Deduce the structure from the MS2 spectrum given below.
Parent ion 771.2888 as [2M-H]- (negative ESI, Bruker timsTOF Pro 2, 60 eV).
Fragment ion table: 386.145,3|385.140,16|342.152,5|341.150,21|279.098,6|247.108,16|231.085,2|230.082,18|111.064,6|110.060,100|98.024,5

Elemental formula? C20H22N2O6
Give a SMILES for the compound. COc1ccc(CN2CC(C(=O)NCc3cc(C(=O)O)c(C)o3)CC2=O)cc1
